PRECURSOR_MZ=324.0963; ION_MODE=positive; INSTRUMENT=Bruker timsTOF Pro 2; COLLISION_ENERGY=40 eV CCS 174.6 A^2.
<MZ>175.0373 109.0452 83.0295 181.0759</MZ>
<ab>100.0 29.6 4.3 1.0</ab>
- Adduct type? [M+H]+
- MONOISOTOPIC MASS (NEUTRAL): 323.0882
- Candidate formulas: C15H12F3N3O2 (+2.7 ppm), C9H17N5O6S (-2.9 ppm), C15H15F2N3OS (-4.2 ppm), C12H16ClF6N (+4.6 ppm), C10H10F5N7 (-8.5 ppm); 65 CHNOPSFCl formulas within 10 ppm
- Assigned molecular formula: C15H12F3N3O2
- Fragment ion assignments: 175.0373 C8H6F3O+
- What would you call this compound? 4-cyano-N-methyl-N-{[3-(trifluoromethoxy)phenyl]methyl}-1H-pyrrole-2-carboxamide
- Top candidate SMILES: FC(F)(F)Oc1cccc(CN(C)C(=O)c2cc(C#N)c[nH]2)c1
